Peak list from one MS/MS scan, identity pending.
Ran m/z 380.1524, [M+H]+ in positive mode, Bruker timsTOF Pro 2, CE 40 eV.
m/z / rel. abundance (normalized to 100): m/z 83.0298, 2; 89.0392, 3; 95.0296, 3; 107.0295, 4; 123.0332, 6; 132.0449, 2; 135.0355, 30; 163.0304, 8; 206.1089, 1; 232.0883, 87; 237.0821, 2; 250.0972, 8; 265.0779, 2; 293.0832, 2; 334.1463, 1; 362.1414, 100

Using [M+H]+, the arithmetic 380.1524 - 1.0073 gives 379.1451 Da for M.
Got 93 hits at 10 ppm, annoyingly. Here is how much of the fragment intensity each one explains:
C11H20F2N9O2P +1.5 ppm, 99%
C20H18FN5O2 +1.8 ppm, 100%
C13H26N5O4PS +2.1 ppm, 98%
Result: C20H18FN5O2 explains the most MS/MS signal at +1.8 ppm, RDBE 14.
Fragment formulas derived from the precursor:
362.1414 C20H17FN5O+, loss of water (H2O)
232.0883 C12H11FN3O+, loss of C8H8N2O
The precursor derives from 1-(2-fluorophenyl)-N-(3-oxo-2,3-dihydro-1H-isoindol-4-yl)-5-propyl-1H-1,2,4-triazole-3-carboxamide (C20H18FN5O2), SMILES CCCc1nc(C(=O)Nc2cccc3c2C(=O)NC3)nn1-c1ccccc1F.
